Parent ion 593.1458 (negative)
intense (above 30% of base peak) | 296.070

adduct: [2M-H]-
formula: C14H16ClNO4
instrument: Bruker timsTOF Pro 2
collision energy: 20 eV
ccs: 228.7
